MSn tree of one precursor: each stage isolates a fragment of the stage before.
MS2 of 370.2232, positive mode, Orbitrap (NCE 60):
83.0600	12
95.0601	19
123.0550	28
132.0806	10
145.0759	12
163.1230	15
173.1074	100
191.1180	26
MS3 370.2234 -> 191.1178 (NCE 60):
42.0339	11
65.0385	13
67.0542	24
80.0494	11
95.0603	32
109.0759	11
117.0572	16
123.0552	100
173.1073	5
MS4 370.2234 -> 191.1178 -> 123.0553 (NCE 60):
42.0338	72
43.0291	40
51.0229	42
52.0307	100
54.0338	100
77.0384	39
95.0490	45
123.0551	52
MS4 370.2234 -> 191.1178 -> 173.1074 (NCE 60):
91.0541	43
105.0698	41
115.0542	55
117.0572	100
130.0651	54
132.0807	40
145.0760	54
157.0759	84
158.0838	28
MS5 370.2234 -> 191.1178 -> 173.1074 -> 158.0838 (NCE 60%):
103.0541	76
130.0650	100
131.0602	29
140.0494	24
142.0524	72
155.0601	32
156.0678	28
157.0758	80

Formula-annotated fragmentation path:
C20H28N5O2+ -(C9H13N3O)-> C11H15N2O+ -(C5H8)-> C6H7N2O+
C20H28N5O2+ -(C9H13N3O)-> C11H15N2O+ -(H2O)-> C11H13N2+ -(CH3)-> C10H10N2+
ADDUCT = [M+H]+
FORMULA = C20H27N5O2
SMILES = Cn1cc(C(=O)Nc2ccc(N3CCOCC3)cn2)c(C2CCCCC2)n1
